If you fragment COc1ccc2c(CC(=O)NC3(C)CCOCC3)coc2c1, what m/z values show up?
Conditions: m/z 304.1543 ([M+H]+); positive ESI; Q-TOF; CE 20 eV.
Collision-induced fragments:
over 30%:
206.0821 [C11H12NO3+]
5 to 30%:
161.0606 [C10H9O2+] 189.0555 [C11H9O3+]
up to 5%:
99.0816 [C6H11O+] 163.0763 [C10H11O2+] 304.1552 [C17H22NO4+]
CCS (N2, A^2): 169.4
